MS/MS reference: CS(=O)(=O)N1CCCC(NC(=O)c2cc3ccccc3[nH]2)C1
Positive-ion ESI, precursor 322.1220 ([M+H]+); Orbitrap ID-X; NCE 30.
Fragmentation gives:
118.065 (36), 144.044 (100), 162.058 (20), 205.064 (5)
